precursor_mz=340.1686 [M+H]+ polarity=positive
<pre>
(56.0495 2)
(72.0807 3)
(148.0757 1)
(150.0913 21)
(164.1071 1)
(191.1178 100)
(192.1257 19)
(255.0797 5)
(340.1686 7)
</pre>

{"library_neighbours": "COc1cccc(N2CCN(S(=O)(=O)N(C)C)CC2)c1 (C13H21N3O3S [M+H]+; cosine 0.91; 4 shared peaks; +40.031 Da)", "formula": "C16H25N3O3S", "rdbe": "6", "smiles": "COc1ccccc1N1CCN(S(=O)(=O)N2CCC(C)C2)CC1", "instrument": "Orbitrap ID-X", "collision_energy": "NCE 30%"}
